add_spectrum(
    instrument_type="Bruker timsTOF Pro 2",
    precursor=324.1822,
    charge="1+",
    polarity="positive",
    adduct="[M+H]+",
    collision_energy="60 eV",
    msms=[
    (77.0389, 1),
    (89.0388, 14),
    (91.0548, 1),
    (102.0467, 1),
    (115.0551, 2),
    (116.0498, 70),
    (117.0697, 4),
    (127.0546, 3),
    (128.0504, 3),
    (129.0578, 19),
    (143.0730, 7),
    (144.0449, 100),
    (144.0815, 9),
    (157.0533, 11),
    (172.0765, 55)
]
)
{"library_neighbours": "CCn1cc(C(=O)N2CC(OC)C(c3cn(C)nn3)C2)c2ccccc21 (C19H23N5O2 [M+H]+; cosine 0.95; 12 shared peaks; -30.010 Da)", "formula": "C18H21N5O", "smiles": "CCn1cc(C(=O)N2CCCC2Cn2ccnn2)c2ccccc21"}
